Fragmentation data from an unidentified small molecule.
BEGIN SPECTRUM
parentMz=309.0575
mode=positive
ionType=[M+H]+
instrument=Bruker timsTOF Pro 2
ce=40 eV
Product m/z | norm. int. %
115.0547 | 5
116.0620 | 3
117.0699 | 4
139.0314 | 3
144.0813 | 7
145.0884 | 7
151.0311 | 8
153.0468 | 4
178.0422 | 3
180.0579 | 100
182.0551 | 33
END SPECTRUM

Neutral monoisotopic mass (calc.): 308.0499. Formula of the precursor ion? C13H14ClN4OS+. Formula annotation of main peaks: 180.0579 C10H11ClN+, 151.0311 C9H8Cl+, 144.0813 C10H10N+. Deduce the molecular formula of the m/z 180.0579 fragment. C10H11ClN+. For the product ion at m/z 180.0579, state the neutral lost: C3H3N3OS. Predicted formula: C13H13ClN4OS. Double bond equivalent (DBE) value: 9. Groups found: amide, tertiary amine, benzene ring, aryl chloride. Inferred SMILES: O=C(CN1CCc2ccc(Cl)cc2C1)Nc1nncs1. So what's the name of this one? 2-(7-chloro-1,2,3,4-tetrahydroisoquinolin-2-yl)-N-(1,3,4-thiadiazol-2-yl)acetamide.
